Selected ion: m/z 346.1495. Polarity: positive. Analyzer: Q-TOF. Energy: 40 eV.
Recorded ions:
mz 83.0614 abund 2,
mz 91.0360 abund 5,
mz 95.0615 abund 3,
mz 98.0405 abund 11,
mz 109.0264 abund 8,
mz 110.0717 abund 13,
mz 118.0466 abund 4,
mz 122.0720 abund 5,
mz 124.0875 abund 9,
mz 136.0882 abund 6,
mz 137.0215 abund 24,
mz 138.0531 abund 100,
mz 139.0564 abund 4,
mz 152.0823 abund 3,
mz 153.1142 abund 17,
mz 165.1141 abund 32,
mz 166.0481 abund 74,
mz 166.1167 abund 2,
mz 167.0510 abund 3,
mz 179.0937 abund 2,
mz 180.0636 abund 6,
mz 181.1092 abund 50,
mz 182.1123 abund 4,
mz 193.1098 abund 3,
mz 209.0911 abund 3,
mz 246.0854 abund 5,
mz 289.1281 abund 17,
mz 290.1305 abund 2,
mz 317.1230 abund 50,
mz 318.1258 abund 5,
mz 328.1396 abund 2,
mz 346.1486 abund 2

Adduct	[M+H]+
Neutral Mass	345.1413
Precursor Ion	C14H19F3N5O2+
Fragments	317.1230 C13H16F3N4O2+; 289.1281 C12H16F3N4O+; 166.0481 C6H7F3NO+; 138.0531 C5H7F3N+; 137.0215 C5H4F3O+
Formula	C14H18F3N5O2
Rdbe	7
Groups	amide; lactam; secondary amine; piperazine; pyrrolidine; pyrazole; trifluoromethyl
Smiles	Cn1cc(N2CCN(C(=O)C3CNCC3C(F)(F)F)CC2=O)cn1
